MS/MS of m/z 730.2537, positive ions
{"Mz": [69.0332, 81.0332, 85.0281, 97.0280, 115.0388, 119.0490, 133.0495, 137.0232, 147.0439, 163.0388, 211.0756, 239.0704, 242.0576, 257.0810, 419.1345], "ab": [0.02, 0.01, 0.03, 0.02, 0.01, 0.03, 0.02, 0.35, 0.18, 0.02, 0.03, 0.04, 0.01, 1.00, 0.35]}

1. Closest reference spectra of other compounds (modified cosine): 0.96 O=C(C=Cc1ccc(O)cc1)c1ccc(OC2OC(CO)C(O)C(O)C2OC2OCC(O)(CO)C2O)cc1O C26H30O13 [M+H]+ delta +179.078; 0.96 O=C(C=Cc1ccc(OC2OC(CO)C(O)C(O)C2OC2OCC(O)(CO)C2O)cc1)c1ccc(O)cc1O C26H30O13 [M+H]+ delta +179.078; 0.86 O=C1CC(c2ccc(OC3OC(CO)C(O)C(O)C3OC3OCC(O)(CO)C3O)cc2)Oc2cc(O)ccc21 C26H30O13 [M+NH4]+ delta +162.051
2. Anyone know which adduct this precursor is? [M+NH4]+
3. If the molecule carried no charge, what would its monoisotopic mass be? 712.2215
4. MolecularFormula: C32H40O18
5. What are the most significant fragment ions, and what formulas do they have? 419.1345 C21H23O9+; 257.0810 C15H13O4+; 137.0232 C7H5O3+
6. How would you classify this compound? Flavonoid glycosides
7. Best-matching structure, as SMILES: O=C1CC(c2ccc(OC3OC(CO)C(O)C(O)C3OC3OCC(O)(CO)C3O)cc2)Oc2cc(OC3OC(CO)C(O)C(O)C3O)ccc21
8. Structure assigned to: Glucoquiritin apioside
9. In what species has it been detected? Glycyrrhiza uralensis, Glycyrrhiza inflata
10. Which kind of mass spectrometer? Orbitrap ID-X
11. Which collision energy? NCE 15/20/60 merged
